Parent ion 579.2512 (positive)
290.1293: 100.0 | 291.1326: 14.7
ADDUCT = [2M+H]+
NEUTRAL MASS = 289.1227
FORMULA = C15H16FN3O2
INSTRUMENT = Bruker timsTOF Pro 2
COLLISION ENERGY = 20 eV
CCS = 225.8
